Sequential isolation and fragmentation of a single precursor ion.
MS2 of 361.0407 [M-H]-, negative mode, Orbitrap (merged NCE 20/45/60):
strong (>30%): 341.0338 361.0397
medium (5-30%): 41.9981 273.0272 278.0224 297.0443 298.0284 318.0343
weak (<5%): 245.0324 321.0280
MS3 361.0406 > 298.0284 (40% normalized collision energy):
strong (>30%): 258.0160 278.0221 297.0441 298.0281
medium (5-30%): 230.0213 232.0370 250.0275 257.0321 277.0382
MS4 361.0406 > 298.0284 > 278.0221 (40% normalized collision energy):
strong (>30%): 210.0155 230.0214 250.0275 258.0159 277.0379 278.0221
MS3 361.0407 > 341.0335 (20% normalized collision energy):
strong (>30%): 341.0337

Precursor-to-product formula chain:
C15H7F6N2O2- -(FH)-> C15H6F5N2O2-
Which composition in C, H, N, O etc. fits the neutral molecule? C15H8F6N2O2. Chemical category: Organoheterocyclic compounds > Benzimidazoles > Phenylbenzimidazoles. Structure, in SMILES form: O=c1[nH]c2cc(C(F)(F)F)ccc2n1-c1cc(C(F)(F)F)ccc1O.
